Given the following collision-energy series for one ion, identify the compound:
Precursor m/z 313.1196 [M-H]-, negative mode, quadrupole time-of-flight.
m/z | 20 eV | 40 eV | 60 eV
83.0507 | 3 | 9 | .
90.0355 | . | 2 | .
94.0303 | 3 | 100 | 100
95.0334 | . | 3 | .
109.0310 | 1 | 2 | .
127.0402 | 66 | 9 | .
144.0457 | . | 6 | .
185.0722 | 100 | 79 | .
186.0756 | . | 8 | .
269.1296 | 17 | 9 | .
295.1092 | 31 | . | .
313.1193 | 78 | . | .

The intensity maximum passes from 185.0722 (C11H9N2O-) at low energy to 94.0303 (C5H4NO-) at high energy.
Assigned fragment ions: 295.1092 C17H15N2O3-; 269.1296 C16H17N2O2-; 185.0722 C11H9N2O-; 127.0402 C6H7O3-; 94.0303 C5H4NO-
Provide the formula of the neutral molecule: C17H18N2O4
Give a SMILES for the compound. CC(C)(CC(=O)Nc1cccc(Oc2ccccn2)c1)C(=O)O
